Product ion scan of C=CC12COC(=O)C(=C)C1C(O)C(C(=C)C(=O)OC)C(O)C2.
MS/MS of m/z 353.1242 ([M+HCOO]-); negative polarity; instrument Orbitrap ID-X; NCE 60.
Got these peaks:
44.9978(1.000)
85.0292(0.034)
191.0555(0.079)
